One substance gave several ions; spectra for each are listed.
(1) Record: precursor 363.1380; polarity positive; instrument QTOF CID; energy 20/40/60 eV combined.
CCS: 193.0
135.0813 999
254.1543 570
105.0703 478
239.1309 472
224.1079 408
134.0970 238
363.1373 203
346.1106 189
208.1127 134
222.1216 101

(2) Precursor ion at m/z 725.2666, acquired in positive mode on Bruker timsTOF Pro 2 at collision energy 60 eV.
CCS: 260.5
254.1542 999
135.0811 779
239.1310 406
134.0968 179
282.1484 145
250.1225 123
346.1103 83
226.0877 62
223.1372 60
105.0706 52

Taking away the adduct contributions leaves 362.1307 from 363.1380 as [M+H]+; 362.1297 from 725.2666 as [2M+H]+.
Suggest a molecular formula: C18H22N2O4S. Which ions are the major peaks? from the [2M+H]+ precursor, 254.1542 C17H20NO+, 250.1225 C17H16NO+, 135.0811 C9H11O+, 134.0968 C9H12N+, 105.0706 C8H9+. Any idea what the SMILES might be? N(C(=O)Cc1cc(C)ccc1OC)c1cc(S(N)(=O)=O)cc(C)c1C. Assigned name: N-(2,3-dimethyl-5-sulfamoylphenyl)-2-(2-methoxy-5-methylphenyl)acetamide.
